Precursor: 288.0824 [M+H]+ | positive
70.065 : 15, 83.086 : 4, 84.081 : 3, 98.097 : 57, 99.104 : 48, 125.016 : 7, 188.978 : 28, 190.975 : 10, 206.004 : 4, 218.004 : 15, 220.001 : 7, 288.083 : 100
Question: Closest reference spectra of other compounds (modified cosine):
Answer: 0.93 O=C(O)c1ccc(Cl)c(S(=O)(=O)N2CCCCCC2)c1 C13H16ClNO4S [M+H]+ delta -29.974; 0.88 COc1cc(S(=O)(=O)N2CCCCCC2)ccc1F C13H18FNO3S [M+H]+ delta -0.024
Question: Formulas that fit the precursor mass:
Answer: C13H18ClNO2S (+1.6 ppm), C11H14FN3O3S (+3.9 ppm), C8H19Cl2N5S (+4.5 ppm), C11H9N7O3 (-5.4 ppm), C8H18FN3O3S2 (-7.8 ppm); 41 CHNOPSFCl formulas within 10 ppm
Question: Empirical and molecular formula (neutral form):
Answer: C13H18ClNO2S
Question: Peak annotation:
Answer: 218.004 C8H9ClNO2S+, 188.978 C7H6ClO2S+, 99.104 C6H13N+, 98.097 C6H12N+, 70.065 C4H8N+
Question: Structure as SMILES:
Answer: Cc1cc(S(=O)(=O)N2CCCCCC2)ccc1Cl
Question: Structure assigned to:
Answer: 1-(4-chloro-3-methylbenzenesulfonyl)azepane
Question: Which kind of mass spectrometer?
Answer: Bruker timsTOF Pro 2
Question: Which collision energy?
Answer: 20 eV
Question: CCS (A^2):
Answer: 160.8
